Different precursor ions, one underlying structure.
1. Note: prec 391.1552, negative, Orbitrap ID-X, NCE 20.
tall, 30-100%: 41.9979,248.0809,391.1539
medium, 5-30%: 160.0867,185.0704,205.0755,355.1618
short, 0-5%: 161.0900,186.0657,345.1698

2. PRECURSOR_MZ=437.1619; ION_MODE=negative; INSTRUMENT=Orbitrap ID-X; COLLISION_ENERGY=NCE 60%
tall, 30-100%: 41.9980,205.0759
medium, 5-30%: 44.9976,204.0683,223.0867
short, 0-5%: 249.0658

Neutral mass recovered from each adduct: 392.1625 from 391.1552 as [M-H]-, 392.1637 from 437.1619 as [M+HCOO]-.
MolecularFormula:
C25H20N4O
Major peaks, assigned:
from the [M-H]- precursor, 248.0809 C15H10N3O-, 205.0755 C14H9N2-, 185.0704 C11H9N2O-, 41.9979 CNO-
Classification:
Organoheterocyclic compounds > Quinolines and derivatives > Quinoline carboxamides
Suggested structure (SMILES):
O=C(NCCc1c[nH]c2ccccc12)c1cc(-c2cccnc2)nc2ccccc12
